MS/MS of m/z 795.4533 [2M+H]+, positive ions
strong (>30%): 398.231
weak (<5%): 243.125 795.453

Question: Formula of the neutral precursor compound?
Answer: C20H27N7O2
Question: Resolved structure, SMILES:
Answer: Cc1cc(C)nc(-n2cc(C(=O)N3CCC4C(C3)NC(=O)N4C)c(C(C)C)n2)n1
Question: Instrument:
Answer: Bruker timsTOF Pro 2
Question: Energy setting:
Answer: 20 eV
Question: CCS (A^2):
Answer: 269.9
